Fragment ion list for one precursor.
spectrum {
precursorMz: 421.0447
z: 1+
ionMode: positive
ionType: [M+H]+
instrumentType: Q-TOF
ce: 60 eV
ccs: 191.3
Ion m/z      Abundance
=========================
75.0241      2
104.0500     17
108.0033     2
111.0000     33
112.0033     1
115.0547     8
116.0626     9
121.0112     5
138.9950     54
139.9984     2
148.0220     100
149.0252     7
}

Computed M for [M+H]+: 421.0447 - 1.0073 = 420.0374
Formula: C19H17ClN2O3S2, +1.2 ppm, RDBE 12 (one of 319 candidates at 10 ppm).
Fragment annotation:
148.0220 C8H6NS+, loss of C11H12ClNO3S
111.0000 C6H4Cl+, loss of C13H14N2O3S2
Annotation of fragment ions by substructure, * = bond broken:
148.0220 *Cc1nc2ccccc2s1
111.0000 *c1ccc(Cl)cc1
Everything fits N-[(1,3-benzothiazol-2-yl)methyl]-1-(4-chlorobenzenesulfonyl)-N-methylcyclopropane-1-carboxamide, C19H17ClN2O3S2, SMILES CN(Cc1nc2ccccc2s1)C(=O)C1(S(=O)(=O)c2ccc(Cl)cc2)CC1.
